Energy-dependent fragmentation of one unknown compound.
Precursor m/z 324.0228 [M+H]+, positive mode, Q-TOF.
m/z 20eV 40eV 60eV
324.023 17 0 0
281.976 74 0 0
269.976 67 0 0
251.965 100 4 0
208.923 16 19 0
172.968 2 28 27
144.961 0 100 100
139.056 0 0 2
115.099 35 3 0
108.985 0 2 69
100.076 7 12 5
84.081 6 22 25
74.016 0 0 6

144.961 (C6H3Cl2+) becomes the base peak at high energy, while 251.965 (C8H8Cl2NO2S+) holds that role at low energy.
fragments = 281.976 C9H10Cl2NO3S+, 269.976 C8H10Cl2NO3S+, 251.965 C8H8Cl2NO2S+, 208.923 C6H3Cl2O2S+, 144.961 C6H3Cl2+, 115.099 C6H13NO+, 108.985 C6H2Cl+, 100.076 C5H10NO+
formula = C12H15Cl2NO3S
smiles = O1CCN(S(=O)(=O)c2cc(Cl)cc(Cl)c2)CC1CC
